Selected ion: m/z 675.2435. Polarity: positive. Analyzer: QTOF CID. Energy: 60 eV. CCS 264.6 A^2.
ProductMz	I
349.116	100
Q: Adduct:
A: [2M+Na]+
Q: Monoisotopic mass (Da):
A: 326.1267
Q: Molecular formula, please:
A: C18H18N2O4
Q: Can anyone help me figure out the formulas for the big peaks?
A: 349.116 C18H18N2NaO4+
